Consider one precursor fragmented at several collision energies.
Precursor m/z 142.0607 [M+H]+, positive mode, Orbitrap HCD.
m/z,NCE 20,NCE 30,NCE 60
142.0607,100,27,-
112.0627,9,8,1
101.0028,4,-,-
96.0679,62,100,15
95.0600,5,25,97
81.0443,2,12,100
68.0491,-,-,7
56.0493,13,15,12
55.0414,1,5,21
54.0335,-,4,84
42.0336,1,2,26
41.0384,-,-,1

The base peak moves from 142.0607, C5H8N3O2+, at the lowest energy to 81.0443, C4H5N2+, at the highest.
{"fragments": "96.0679 C5H8N2+, 95.0600 C5H7N2+, 81.0443 C4H5N2+", "formula": "C5H7N3O2", "class": "Imidazoles", "smiles": "Cc1ncc([N+](=O)[O-])n1C", "name": "dimetridazole"}
